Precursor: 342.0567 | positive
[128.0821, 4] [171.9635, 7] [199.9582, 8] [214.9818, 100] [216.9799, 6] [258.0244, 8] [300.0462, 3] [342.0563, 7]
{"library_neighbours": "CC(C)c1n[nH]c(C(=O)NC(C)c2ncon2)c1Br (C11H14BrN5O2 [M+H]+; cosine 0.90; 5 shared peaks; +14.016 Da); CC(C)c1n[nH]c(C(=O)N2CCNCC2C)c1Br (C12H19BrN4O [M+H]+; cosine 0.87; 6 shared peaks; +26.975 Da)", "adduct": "[M+H]+", "formula": "C12H16BrN5O2", "smiles": "Cc1nc(CN(C)C(=O)c2[nH]nc(C(C)C)c2Br)no1", "instrument": "Bruker timsTOF Pro 2", "collision_energy": "stepped 20/40/60 eV", "ccs": "168.2"}
